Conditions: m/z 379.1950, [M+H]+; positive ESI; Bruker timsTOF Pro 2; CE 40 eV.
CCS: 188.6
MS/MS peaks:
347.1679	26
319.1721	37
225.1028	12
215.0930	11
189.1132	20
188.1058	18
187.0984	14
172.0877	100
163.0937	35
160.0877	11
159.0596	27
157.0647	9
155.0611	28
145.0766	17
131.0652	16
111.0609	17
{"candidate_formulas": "C20H28FN2O2P (+1.3 ppm), C19H24F2N4O2 (+2.6 ppm), C16H28F2N4O2S (-6.3 ppm), C13H29F3N4O3S (-9.3 ppm), C18H32Cl2N2O2 (+9.6 ppm); 73 CHNOPSFCl formulas within 10 ppm", "formula": "C19H24F2N4O2", "smiles": "COC1(C(=O)Nc2cccc(Nc3cnn(C)c3)c2)CCC(C(F)F)CC1"}
